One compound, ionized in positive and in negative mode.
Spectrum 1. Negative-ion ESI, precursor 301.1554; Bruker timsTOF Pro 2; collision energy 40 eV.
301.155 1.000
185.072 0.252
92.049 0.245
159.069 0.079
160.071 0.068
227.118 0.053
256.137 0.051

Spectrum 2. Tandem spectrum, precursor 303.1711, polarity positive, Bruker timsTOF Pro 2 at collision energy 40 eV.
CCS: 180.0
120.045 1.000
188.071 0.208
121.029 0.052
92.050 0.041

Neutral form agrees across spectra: 302.1627 from 301.1554 as [M-H]-; 302.1638 from 303.1711 as [M+H]+.
Formula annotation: C17H22N2O3. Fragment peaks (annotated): from the [M+H]+ precursor, 188.071 C11H10NO2+, 120.045 C7H6NO+, 92.050 C6H6N+. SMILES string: C1CC1C(=O)Nc1ccc(C(=O)NC2CCCCC2O)cc1.
